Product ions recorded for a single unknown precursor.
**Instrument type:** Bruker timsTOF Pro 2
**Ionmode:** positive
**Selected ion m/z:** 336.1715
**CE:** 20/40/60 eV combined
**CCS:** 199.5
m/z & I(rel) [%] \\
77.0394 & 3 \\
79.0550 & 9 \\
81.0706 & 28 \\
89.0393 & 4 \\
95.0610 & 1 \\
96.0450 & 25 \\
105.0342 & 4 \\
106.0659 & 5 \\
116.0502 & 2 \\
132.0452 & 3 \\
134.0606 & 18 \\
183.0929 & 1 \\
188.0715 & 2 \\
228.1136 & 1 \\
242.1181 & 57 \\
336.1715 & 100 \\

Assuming [M+H]+, subtracting the adduct gives 336.1715 - 1.0073 = 335.1642 Da for the neutral.
With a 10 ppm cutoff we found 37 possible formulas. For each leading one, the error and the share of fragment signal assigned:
C17H22FN3O3 -0.9 ppm, 100%
C20H21N3O2 +2.5 ppm, 100%
C13H18FN9O +7.1 ppm, 100%
C17H25N3O2S -7.5 ppm, 100%
Parsimony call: C20H21N3O2 (+2.5 ppm, RDBE 12) beats C17H22FN3O3, which covers the fragments equally but needs more heteroatom kinds.
Fragment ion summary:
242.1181 C15H16NO2+, loss of C5H6N2
134.0606 C8H8NO+, loss of C12H14N2O
132.0452 C8H6NO+, loss of C12H16N2O
106.0659 C7H8N+, loss of C13H14N2O2
105.0342 C7H5O+, loss of C13H17N3O; benzoyl
96.0450 C5H6NO+, loss of C15H16N2O
89.0393 C7H5+, loss of C13H17N3O2
81.0706 C6H9+, loss of C14H13N3O2
79.0550 C6H7+, loss of C14H15N3O2
For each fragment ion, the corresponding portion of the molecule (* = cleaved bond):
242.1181 *C(=O)c1ccc(CNC(=O)C2CC=CCC2)cc1
106.0659 *NCc1ccc(*)cc1
105.0342 *C(=O)c1ccc(*)cc1
89.0393 *Cc1ccc(*)cc1
The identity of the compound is O=C(Nc1ccncc1)c1ccc(CNC(=O)C2CC=CCC2)cc1, formula C20H21N3O2.
Isomeric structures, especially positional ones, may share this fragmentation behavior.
